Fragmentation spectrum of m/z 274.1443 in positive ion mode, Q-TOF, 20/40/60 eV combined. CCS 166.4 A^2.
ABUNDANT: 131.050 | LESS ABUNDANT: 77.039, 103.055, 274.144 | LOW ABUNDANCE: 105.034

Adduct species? [M+H]+. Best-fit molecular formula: C16H19NO3. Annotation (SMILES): CC1(C(=O)O)CCN(Cc2cc3ccccc3o2)CC1.
